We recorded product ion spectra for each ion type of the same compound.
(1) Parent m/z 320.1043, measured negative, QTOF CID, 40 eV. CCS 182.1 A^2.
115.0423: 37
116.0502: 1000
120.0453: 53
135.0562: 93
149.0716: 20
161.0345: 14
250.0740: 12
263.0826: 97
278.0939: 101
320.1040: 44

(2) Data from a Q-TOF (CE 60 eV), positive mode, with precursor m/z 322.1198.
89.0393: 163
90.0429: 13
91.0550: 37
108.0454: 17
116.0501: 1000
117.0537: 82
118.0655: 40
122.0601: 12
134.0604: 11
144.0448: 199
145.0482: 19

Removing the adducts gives 321.1116 from 320.1043 as [M-H]-, 321.1125 from 322.1198 as [M+H]+.
FORMULA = C18H15N3O3
FRAGMENTS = from the [M+H]+ precursor, 144.0448 C9H6NO+; 118.0655 C8H8N+; 116.0501 C8H6N+; 91.0550 C7H7+; 89.0393 C7H5+
SMILES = CN1C(=O)COc2ccc(NC(=O)c3ccc4[nH]ccc4c3)cc21
NAME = N-(4-methyl-3-oxo-3,4-dihydro-2H-1,4-benzoxazin-6-yl)-1H-indole-5-carboxamide
